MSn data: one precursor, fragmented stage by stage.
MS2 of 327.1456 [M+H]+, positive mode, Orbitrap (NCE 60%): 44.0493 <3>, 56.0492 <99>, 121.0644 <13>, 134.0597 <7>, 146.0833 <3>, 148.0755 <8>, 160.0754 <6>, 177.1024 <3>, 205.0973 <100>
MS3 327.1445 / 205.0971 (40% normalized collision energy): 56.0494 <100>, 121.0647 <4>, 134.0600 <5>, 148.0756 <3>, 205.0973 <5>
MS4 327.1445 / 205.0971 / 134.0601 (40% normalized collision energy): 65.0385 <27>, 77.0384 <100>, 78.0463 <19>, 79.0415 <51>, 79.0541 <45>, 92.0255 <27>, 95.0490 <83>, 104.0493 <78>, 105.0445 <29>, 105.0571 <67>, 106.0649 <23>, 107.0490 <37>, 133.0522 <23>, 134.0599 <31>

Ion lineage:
C17H19N4O3+, minus C6H6N2O gives C11H13N2O2+, minus C3H5NO gives C8H8NO+
Chemical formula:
C17H18N4O3
Inferred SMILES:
COc1ccccc1N1CCN(CC(=O)Nc2cccnc2)C1=O
